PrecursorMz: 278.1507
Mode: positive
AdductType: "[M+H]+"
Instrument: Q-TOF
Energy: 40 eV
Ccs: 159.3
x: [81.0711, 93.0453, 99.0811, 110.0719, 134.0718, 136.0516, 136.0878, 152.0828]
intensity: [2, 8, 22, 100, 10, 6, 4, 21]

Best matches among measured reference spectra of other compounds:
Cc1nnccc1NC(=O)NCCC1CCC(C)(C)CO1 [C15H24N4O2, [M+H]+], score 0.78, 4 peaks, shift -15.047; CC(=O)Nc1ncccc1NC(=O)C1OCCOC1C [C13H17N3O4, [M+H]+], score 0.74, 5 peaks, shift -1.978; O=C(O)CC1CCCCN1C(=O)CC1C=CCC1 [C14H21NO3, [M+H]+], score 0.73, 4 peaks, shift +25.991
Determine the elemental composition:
C14H19N3O3
Elemental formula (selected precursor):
C14H20N3O3+
Write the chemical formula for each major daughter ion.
152.0828 C7H10N3O+, 136.0878 C7H10N3+, 136.0516 C6H6N3O+, 134.0718 C7H8N3+, 110.0719 C5H8N3+, 99.0811 C6H11O+, 93.0453 C5H5N2+
Annotated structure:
O=C(Nc1ncccc1NC(C)=O)C1CCCOC1C
